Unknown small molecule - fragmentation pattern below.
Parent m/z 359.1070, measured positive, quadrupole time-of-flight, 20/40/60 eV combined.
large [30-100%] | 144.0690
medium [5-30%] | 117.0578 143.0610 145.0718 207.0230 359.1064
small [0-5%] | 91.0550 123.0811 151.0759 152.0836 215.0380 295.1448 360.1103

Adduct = [M+H]+
Neutral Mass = 358.0987
Formula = C18H18N2O4S
Rdbe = 11
Smiles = COc1cc(S(=O)(=O)Nc2cccc3cccnc23)c(OC)cc1C
